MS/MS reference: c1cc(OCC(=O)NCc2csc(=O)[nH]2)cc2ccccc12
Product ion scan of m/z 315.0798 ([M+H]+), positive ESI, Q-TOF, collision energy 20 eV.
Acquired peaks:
111.056: 0.132
114.001: 0.298
145.065: 0.358
157.065: 0.432
185.060: 0.350
202.086: 1.000
255.114: 0.058
315.081: 0.174
